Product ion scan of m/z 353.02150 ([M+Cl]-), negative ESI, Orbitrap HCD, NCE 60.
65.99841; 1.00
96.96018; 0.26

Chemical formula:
C14H11ClN4O3
Precursor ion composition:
C14H11Cl2N4O3-
Please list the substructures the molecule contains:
amide, methoxy, benzene ring, pyrazole, aryl chloride
Tentative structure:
O(C)c1cc(C(=O)Nc2cnn(-c3ccccc3Cl)c2)on1
